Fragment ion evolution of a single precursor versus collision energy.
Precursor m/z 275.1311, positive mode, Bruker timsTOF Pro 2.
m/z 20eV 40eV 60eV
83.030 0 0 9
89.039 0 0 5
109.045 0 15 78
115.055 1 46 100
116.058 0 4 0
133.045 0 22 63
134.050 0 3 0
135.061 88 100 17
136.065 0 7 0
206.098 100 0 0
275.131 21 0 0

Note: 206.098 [C12H13FNO+] is the top peak at low CE, replaced by 115.055 [C9H7+] once the energy is high.
ADDUCT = [M+H]+
FORMULA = C14H15FN4O
SMILES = O=C(CCn1ccnn1)NC1CC1c1ccc(F)cc1
